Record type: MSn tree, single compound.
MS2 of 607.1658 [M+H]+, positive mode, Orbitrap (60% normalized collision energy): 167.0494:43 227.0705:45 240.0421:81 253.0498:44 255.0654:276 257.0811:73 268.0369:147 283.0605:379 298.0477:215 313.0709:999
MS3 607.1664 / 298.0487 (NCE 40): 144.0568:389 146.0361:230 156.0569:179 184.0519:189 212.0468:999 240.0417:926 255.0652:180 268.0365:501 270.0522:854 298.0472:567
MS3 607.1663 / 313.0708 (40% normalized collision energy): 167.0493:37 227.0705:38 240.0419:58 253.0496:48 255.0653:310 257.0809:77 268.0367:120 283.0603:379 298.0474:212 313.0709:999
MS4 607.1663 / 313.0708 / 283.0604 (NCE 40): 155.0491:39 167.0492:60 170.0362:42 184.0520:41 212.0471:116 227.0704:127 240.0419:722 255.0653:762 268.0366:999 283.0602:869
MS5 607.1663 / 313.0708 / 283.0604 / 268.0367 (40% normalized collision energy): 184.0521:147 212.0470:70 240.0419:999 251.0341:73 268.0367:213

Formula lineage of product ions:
C28H31O15+, minus C12H21O9 gives C16H10O6+
C28H31O15+, minus C11H18O9 gives C17H13O6+, minus CH2O gives C16H11O5+, minus CH3 gives C15H8O5+
- Composition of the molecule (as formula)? C28H30O15
- Based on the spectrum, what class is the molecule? Isoflavonoid O-glycosides
- What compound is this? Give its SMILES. COc1cc2c(=O)c(-c3ccc4c(c3)OCO4)coc2cc1OC1OC(COC2OCC(O)(CO)C2O)C(O)C(O)C1O
